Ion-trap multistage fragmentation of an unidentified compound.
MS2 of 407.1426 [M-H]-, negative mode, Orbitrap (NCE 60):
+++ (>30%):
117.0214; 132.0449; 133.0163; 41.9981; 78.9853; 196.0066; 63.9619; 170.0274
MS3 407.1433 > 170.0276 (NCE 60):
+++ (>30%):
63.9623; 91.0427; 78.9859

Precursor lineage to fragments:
C23H23N2O3S- -(C16H15NO)-> C7H8NO2S-
Formula	C23H24N2O3S
Smiles	CS(=O)(=O)c1cccc(NC(=O)N2CCC(c3cccc4ccccc34)CC2)c1
